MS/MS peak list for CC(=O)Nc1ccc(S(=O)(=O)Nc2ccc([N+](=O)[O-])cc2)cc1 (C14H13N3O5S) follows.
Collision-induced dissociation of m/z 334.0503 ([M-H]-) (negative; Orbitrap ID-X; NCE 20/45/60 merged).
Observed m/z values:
133.0531 = 7; 134.0609 = 9; 136.0276 = 21; 137.0354 = 17; 198.0225 = 5; 227.0694 = 8; 270.0875 = 8; 334.0485 = 100
